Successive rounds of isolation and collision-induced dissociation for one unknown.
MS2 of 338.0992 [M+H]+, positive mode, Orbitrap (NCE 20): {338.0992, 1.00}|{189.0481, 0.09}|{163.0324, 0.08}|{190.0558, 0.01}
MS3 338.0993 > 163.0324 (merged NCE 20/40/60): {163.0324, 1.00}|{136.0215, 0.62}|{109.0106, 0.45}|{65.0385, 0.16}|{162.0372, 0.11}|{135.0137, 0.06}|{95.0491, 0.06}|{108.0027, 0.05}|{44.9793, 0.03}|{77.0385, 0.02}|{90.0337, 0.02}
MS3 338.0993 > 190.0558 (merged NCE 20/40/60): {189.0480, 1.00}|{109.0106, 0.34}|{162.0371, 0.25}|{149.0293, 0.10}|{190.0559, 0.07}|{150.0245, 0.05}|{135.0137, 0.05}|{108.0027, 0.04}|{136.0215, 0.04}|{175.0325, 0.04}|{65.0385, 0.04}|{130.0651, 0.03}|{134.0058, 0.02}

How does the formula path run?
C15H20N3O2S2+ -(C7H13NO2S)-> C8H7N2S+
C15H20N3O2S2+ -(C5H10NO2S)-> C10H10N2S+
1. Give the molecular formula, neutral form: C15H19N3O2S2
2. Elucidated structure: CN(CC1CN(c2nc3ccccc3s2)C1)S(=O)(=O)C1CC1
